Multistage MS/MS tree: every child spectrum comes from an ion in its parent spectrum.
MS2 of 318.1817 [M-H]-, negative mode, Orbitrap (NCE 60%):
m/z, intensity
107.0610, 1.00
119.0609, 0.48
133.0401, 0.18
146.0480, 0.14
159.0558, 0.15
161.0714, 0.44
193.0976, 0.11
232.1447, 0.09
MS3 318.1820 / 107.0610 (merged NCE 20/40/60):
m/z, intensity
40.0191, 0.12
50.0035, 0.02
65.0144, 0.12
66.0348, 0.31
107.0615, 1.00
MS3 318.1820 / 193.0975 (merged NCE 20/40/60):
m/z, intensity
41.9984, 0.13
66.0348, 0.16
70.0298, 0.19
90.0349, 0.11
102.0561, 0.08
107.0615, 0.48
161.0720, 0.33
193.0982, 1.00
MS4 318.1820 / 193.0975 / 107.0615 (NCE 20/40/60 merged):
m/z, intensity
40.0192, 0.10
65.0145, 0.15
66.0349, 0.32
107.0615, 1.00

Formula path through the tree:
C17H24N3O3-, minus C11H17NO3 gives C6H7N2-
C17H24N3O3-, minus C7H11NO gives C10H13N2O2-, minus C4H6O2 gives C6H7N2-
formula: C17H25N3O3
smiles: COC(C)C(=O)Nc1cccc(NC(=O)CCC2CCNC2)c1
